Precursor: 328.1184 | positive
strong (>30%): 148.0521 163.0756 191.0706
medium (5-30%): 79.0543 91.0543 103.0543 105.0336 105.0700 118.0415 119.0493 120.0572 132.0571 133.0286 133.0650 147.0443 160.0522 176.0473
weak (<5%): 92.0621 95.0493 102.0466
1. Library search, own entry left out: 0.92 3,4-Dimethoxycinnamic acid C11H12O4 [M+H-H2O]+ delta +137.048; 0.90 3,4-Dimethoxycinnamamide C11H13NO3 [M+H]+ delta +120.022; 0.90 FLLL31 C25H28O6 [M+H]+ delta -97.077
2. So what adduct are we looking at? [M+H]+
3. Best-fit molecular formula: C18H17NO5
4. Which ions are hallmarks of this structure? 147.0443 = coumaroyl acylium; 91.0543 = benzyl/tropylium
5. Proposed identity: tranilast
6. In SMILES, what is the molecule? COc1ccc(C=CC(=O)Nc2ccccc2C(=O)O)cc1OC
7. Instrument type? Orbitrap ID-X
8. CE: NCE 60%
